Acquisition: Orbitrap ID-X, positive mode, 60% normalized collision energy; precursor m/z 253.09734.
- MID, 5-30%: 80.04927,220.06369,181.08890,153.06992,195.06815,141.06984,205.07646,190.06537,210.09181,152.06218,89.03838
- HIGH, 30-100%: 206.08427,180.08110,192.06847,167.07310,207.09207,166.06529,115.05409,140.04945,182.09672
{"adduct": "[M+H]+", "formula": "C15H12N2O2", "smiles": "Cn1cccc1C=C1C(=O)NC(=O)c2ccccc21"}
